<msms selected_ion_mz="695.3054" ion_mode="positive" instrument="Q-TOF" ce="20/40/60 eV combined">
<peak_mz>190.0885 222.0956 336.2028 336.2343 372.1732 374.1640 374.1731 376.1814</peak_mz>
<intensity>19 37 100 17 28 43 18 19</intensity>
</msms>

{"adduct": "[2M+H]+", "formula": "C17H21N3O5", "smiles": "CCCCC(NC(=O)CCn1c(=O)[nH]c(=O)c2ccccc21)C(=O)O", "name": "2-[3-(2,4-dioxo-1,2,3,4-tetrahydroquinazolin-1-yl)propanamido]hexanoic acid"}
